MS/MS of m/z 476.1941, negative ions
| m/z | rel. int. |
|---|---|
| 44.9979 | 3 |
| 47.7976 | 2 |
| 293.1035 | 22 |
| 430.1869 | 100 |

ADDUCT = [M+HCOO]-
CANDIDATE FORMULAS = C24H25N5O3 (+0.4 ppm), C20H30FNO8 (+0.8 ppm), C10H27F5N9O2P (+3.1 ppm); 59 CHNOPSFCl formulas within 5 ppm
FORMULA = C24H25N5O3
PRECURSOR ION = C25H26N5O5-
GROUPS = amide, benzene ring, piperidine, pyrazole
SMILES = C=CC(=O)N1CCCC(n2nc(-c3ccc(Oc4ccccc4)cc3)c(C(N)=O)c2N)C1
NAME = Btk inhibitor 2
INSTRUMENT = Orbitrap ID-X
COLLISION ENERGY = NCE 20%
